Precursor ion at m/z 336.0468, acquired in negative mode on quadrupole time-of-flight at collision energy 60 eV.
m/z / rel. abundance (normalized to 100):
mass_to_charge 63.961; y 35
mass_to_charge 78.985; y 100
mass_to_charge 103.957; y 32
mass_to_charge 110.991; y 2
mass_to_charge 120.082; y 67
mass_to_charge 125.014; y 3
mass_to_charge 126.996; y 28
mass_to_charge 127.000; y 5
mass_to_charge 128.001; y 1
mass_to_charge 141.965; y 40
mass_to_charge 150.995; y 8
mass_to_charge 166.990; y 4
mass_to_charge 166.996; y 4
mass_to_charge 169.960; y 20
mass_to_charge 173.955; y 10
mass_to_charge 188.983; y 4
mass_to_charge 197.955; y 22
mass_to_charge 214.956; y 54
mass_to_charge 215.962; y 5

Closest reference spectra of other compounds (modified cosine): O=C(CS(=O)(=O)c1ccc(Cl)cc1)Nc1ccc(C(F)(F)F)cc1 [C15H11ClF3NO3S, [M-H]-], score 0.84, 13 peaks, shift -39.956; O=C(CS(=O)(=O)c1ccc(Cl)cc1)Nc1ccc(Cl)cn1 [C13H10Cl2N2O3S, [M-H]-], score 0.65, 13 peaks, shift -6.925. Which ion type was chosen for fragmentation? [M-H]-. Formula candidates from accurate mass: C16H16ClNO3S (+0.4 ppm), C9H7F4N7O3 (-1.7 ppm), C11H19ClF3NOS2 (-2.4 ppm), C9H10F3N7O2S (-8.3 ppm); 97 CHNOPSFCl formulas within 10 ppm. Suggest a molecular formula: C16H16ClNO3S. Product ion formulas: 141.965 C6H3ClS-; 120.082 C8H10N-; 103.957 C2O3S-; 78.985 CH3O2S-; 63.961 O2S-. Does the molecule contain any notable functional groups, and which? amide, sulfone, benzene ring, aryl chloride. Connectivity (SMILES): Clc1ccc(S(=O)(=O)CC(=O)Nc2ccc(CC)cc2)cc1.
